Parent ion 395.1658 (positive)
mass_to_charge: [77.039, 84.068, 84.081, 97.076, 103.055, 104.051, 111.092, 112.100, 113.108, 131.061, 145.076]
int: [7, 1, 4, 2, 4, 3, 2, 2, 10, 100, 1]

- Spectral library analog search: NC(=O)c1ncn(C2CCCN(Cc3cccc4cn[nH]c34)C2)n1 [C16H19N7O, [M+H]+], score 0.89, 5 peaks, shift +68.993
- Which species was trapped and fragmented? [M+H]+
- Neutral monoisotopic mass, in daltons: 394.1576
- Elemental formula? C20H22N6OS
- Tentative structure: CC(c1nc(-c2cccs2)no1)N1CCN(Cc2ccc3cn[nH]c3c2)CC1
- Identified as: 6-[(4-{1-[3-(thiophen-2-yl)-1,2,4-oxadiazol-5-yl]ethyl}piperazin-1-yl)methyl]-1H-indazole
- Instrument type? Bruker timsTOF Pro 2
- Which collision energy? 60 eV
- CCS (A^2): 196.3
